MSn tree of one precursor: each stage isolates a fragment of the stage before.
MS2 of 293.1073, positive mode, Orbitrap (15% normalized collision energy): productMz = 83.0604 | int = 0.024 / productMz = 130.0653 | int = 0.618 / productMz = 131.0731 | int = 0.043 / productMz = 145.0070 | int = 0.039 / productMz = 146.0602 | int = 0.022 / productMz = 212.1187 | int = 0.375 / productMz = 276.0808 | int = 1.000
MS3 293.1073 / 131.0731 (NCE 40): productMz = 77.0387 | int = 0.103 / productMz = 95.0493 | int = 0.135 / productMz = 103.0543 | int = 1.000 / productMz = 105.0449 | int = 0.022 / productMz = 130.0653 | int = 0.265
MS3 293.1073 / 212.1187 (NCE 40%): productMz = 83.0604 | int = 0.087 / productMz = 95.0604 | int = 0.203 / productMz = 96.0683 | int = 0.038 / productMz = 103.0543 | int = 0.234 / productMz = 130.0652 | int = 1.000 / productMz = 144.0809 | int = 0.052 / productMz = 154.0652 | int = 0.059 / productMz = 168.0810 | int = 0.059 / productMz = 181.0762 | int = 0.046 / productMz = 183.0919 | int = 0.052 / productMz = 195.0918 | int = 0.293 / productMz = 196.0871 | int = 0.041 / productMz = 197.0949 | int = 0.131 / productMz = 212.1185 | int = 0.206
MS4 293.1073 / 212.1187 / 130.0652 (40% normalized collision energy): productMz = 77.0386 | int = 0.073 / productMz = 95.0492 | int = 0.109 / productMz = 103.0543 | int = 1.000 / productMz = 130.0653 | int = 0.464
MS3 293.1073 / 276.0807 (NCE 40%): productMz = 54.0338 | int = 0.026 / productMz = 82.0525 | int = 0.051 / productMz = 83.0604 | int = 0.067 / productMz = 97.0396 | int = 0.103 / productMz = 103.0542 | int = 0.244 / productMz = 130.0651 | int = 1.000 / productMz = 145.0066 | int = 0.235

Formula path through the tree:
C13H17N4O2S+, minus C4H8N3O2S gives C9H9N+
C13H17N4O2S+, minus H3N gives C13H14N3O2S+
Ion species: [M+H]+. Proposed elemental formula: C13H16N4O2S. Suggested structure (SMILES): Cn1nccc1S(=O)(=O)NC1Cc2ccccc2C1N.
